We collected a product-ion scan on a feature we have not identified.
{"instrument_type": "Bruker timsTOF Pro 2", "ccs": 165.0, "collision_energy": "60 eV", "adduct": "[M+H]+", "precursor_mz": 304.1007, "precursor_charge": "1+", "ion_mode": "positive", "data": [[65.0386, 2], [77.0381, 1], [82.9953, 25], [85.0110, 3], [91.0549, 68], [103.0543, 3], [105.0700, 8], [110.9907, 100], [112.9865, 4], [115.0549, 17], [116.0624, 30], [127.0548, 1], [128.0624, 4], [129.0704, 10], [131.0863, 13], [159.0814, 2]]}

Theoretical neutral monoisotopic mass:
303.0929
Precursor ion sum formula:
C16H18NO3S+
Formula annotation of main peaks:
116.0624 C9H8+, 115.0549 C9H7+, 110.9907 C5H3OS+, 91.0549 C7H7+, 82.9953 C4H3S+
Annotation, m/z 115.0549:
C9H7+
The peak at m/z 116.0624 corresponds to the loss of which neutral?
C7H10NO3S
Diagnostic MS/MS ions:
91.0549 = benzyl/tropylium
Candidate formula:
C16H17NO3S
From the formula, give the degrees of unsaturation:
9
Functional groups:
carboxylic acid, amide, benzene ring, thiophene
Can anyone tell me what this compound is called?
2-[(2-methylphenyl)methyl]-3-[(thiophen-3-yl)formamido]propanoic acid
Q: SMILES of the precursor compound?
Cc1ccccc1CC(CNC(=O)c1ccsc1)C(=O)O
